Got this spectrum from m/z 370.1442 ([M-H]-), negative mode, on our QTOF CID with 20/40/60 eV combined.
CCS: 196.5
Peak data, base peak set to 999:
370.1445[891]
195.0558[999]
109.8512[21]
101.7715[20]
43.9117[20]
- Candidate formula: C19H22ClN5O
- Molecular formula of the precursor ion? C19H21ClN5O-
- Index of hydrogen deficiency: 11
- Structure, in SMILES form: CCc1nnc2ccc(NCC3(c4cccc(Cl)c4)CCOCC3)nn12
